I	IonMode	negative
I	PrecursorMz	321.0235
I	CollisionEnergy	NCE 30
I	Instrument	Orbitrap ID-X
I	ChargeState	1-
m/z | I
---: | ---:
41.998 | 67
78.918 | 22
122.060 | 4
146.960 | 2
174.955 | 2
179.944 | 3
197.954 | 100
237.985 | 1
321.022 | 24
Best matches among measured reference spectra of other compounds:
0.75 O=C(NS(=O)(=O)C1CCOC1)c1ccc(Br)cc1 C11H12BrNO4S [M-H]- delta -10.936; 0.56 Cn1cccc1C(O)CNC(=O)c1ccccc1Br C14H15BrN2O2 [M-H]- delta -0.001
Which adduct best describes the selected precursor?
[M-H]-
Anyone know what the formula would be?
C14H15BrN2O2
What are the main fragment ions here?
197.954 C7H5BrNO-, 179.944 C7H3BrN-, 122.060 C7H8NO-, 78.918 Br-, 41.998 CNO-
Structurally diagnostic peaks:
78.918 = bromide; 41.998 = cyanate
Write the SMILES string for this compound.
C1C(NC(=O)c2ccc(Br)cc2)CC(=O)N1C1CC1
